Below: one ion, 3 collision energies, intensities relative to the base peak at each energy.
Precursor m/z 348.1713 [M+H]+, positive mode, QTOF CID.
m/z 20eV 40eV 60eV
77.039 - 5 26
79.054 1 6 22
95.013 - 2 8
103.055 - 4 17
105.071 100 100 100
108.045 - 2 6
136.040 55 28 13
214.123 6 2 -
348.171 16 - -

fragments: 136.040 C7H6NO2+; 105.071 C8H9+; 103.055 C8H7+; 79.054 C6H7+; 77.039 C6H5+
formula: C21H21N3O2
name: 1-methyl-N-(2-{[(2-methylphenyl)methyl]amino}phenyl)-6-oxo-1,6-dihydropyridine-3-carboxamide
smiles: Cc1ccccc1CNc1ccccc1NC(=O)c1ccc(=O)n(C)c1
